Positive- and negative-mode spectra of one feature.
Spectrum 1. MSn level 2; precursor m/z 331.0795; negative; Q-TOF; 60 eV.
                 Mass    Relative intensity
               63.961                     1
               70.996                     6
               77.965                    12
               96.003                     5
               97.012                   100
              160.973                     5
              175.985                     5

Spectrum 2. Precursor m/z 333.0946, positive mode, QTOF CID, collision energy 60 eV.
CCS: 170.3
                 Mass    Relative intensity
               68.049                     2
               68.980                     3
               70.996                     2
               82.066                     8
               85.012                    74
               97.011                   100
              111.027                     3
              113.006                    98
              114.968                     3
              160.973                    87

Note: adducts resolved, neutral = 332.0868 from 331.0795 as [M-H]-, 332.0873 from 333.0946 as [M+H]+.
Q: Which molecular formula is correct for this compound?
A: C13H20N2O4S2
Q: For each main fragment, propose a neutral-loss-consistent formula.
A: from the [M-H]- precursor, 175.985 C5H6NO2S2-, 160.973 C5H5O2S2-, 97.012 C5H5S-, 96.003 C5H4S-, 77.965 NO2S-
Q: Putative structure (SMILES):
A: Cc1ccsc1S(=O)(=O)N1CCC(N(C)CC(=O)O)CC1
Q: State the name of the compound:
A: 2-[methyl({1-[(3-methylthiophen-2-yl)sulfonyl]piperidin-4-yl})amino]acetic acid
